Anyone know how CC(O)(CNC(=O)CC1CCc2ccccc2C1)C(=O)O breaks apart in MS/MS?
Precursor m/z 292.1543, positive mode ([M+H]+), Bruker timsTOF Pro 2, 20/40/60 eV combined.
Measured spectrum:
74.0605:7[C3H8NO+] 120.0658:32[C4H10NO3+] 127.0545:8[C10H7+] 128.0623:23[C10H8+] 129.0702:100[C10H9+] 292.1550:2[C16H22NO4+]
CCS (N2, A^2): 166.4
